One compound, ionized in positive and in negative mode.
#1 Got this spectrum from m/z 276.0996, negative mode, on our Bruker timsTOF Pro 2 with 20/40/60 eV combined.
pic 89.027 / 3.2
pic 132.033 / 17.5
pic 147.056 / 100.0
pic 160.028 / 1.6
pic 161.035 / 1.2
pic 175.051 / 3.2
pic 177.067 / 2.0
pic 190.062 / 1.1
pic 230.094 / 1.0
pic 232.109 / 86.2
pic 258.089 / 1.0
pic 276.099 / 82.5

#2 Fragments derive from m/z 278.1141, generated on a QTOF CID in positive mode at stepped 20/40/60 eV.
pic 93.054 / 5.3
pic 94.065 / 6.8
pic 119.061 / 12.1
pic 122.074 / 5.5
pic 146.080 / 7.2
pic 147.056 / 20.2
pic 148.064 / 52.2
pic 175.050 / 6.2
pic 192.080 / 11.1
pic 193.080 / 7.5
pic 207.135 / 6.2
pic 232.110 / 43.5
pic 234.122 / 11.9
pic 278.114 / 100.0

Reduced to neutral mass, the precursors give 277.1069 from 276.0996 as [M-H]-, 277.1068 from 278.1141 as [M+H]+.
FORMULA: C13H15N3O4
FRAGMENTS: from the [M-H]- precursor, 232.109 C12H14N3O2-; 175.051 C9H7N2O2-; 147.056 C8H7N2O-; 132.033 C7H4N2O-
SMILES: CCC(NC(=O)c1ccc2[nH]c(=O)n(C)c2c1)C(=O)O
